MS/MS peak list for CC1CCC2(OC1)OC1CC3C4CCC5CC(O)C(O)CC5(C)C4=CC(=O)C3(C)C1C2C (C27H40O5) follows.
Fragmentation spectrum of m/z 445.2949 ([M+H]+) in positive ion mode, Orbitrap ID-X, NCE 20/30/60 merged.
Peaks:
medium [5-30%]: m/z 91.054 95.085 109.101 121.065 203.143 295.206 313.218 409.274
tall [>30%]: m/z 69.070 331.227 427.285 445.296
